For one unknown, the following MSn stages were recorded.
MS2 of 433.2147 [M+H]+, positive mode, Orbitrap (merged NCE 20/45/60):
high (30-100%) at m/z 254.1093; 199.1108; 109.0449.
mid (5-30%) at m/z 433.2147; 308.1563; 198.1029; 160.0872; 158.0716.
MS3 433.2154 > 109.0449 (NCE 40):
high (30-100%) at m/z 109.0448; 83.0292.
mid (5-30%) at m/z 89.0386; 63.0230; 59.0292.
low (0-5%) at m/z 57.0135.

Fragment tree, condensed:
C24H26FN6O+ -(C17H20N6O)-> C7H6F+
Question: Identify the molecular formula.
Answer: C24H25FN6O
Question: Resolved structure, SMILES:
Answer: CN(c1nccc(=O)[nH]1)C1CCN(c2nc3ccccc3n2Cc2ccc(F)cc2)CC1
Question: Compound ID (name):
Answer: Mizolastine
